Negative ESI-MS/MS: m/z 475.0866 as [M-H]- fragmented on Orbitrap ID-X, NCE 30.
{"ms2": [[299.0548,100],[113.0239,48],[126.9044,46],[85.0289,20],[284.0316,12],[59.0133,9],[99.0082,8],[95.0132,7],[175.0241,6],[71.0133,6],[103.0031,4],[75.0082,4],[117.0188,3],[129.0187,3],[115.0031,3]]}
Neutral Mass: 476.0955
Neutral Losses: C6H8O6 (an anhydro-hexuronic acid) to 299.0548
Diagnostic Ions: 175.0241 = glucuronate minus water; 113.0239 = hexuronic-acid or hexose ring fragment; 59.0133 = acetate or sugar cross-ring ion
Formula: C22H20O12
Class: Flavonoid glycosides
Smiles: COc1ccc(-c2cc(=O)c3c(O)cc(OC4OC(C(=O)O)C(O)C(O)C4O)cc3o2)cc1O
Name: DiosMetin 7-O-beta-D-Glucuronide
